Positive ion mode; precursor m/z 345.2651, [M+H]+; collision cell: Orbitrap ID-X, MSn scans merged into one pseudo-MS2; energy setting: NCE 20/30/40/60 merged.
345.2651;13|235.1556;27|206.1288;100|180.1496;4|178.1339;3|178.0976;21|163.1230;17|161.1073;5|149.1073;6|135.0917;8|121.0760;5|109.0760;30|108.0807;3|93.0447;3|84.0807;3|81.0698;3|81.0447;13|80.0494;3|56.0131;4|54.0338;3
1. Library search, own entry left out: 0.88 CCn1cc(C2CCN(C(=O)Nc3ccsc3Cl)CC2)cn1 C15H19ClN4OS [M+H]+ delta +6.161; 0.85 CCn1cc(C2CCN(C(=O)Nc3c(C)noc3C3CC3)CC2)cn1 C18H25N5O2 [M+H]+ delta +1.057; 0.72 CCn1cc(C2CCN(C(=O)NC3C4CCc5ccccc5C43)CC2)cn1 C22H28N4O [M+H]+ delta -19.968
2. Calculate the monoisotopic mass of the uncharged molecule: 344.2576
3. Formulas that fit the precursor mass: C20H32N4O (+0.6 ppm), C15H32F4N4 (+4.4 ppm), C19H36O5 (+4.5 ppm); 8 CHNOPSFCl formulas within 5 ppm
4. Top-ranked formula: C20H32N4O
5. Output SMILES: CCn1cc(C2CCN(C(=O)NCCC3=CCCCCC3)CC2)cn1
